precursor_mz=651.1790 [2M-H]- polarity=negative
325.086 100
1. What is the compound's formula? C14H18N2O5S
2. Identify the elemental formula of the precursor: C28H35N4O10S2-
3. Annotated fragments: 325.086 C14H17N2O5S-
4. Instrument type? Bruker timsTOF Pro 2
5. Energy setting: 20 eV
6. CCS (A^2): 232.7
